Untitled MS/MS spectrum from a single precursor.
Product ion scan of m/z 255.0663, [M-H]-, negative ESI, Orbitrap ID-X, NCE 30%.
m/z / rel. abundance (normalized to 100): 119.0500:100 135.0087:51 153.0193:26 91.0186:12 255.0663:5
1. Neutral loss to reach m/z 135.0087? C8H8O
2. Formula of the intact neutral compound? C15H12O4
3. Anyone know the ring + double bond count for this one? 10
4. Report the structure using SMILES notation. O=C1CC(c2ccc(O)cc2)Oc2cc(O)ccc21
5. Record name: Liquiritigenin
